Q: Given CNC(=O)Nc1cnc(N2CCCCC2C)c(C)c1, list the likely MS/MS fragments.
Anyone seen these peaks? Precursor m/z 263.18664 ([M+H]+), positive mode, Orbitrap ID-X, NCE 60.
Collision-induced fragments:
```text
41.03863 | 4.2 (C3H5+)
55.05422 | 100.0 (C4H7+)
83.08538 | 5.0 (C6H11+)
105.04465 | 3.2 (C6H5N2+)
109.03966 | 7.4
123.07915 | 6.7 (C6H9N3+)
128.04976 | 2.7 (C9H6N+)
133.03952 | 3.2 (C7H5N2O+)
149.05839 | 2.7 (C7H7N3O+)
150.06628 | 46.0 (C7H8N3O+)
162.06628 | 80.7 (C8H8N3O+)
230.12856 | 3.0 (C13H16N3O+)
232.14467 | 6.3 (C13H18N3O+)
```
